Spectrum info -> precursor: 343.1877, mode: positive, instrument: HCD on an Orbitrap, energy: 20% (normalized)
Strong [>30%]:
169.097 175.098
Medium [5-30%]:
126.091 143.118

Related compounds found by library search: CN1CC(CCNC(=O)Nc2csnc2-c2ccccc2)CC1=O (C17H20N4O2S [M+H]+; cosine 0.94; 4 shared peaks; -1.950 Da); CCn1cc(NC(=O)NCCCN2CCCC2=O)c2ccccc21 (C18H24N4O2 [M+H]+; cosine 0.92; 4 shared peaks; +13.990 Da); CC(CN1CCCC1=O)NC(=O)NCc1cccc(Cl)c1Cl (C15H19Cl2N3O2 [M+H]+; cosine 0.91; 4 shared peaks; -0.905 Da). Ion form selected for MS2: [M+H]+. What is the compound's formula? C17H22N6O2. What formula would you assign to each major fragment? 175.098 C9H11N4+; 169.097 C8H13N2O2+; 143.118 C7H15N2O+; 126.091 C7H12NO+. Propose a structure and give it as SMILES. Cc1nc(-c2cccc(NC(=O)NC(C)CN3CCCC3=O)c2)n[nH]1.
